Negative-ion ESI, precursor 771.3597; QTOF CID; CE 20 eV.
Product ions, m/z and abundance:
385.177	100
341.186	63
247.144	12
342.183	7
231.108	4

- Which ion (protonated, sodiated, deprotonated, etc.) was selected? [2M-H]-
- State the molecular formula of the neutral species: C21H26N2O5
- Which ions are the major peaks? 385.177 C21H25N2O5-; 341.186 C20H25N2O3-; 247.144 C14H19N2O2-
- What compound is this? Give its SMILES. COc1ccc(NC(=O)C2(C(=O)O)CC=CC2)cc1NC(=O)C1CCCCC1
